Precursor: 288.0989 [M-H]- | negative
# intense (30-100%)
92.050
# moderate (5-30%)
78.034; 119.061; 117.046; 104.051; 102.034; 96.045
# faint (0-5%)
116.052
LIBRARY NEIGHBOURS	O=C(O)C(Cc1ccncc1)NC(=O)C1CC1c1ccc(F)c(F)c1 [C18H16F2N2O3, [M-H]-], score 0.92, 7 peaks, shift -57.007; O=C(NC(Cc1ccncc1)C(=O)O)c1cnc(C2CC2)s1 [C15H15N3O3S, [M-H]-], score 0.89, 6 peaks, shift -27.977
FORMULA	C14H15N3O4
PRECURSOR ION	C14H14N3O4-
FRAGMENTS	119.061 C7H7N2-; 117.046 C7H5N2-; 104.051 C7H6N-; 102.034 C7H4N-; 96.045 C5H6NO-; 92.050 C6H6N-; 78.034 C5H4N-
SMILES	Cc1onc(C)c1C(=O)NC(Cc1ccncc1)C(=O)O
INSTRUMENT	Bruker timsTOF Pro 2
COLLISION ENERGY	60 eV
CCS	164.8
